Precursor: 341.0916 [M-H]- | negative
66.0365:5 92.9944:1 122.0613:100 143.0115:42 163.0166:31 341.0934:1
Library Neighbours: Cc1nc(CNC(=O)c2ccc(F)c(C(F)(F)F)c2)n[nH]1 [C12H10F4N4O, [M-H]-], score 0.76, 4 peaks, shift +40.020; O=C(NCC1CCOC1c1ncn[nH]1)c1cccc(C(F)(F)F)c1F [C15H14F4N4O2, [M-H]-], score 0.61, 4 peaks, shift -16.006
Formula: C16H14F4N2O2
Fragments: 163.0166 C7H3F4-; 143.0115 C7H2F3-; 122.0613 C7H8NO-
Smiles: O=C(NCc1noc2c1CCCC2)c1cc(C(F)(F)F)ccc1F
Instrument: Bruker timsTOF Pro 2
Collision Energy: stepped 20/40/60 eV
Ccs: 176.2
